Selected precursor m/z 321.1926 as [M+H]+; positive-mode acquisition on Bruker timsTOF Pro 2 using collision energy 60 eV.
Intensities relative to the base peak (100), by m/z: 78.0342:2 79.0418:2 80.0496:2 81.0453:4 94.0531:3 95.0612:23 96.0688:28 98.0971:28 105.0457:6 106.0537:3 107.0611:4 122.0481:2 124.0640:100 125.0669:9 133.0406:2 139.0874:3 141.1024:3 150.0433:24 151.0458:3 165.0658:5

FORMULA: C16H24N4O3
SMILES: C1CN(C(C)=O)CCC1CNC(=O)Nc1cc(C)cnc1OC
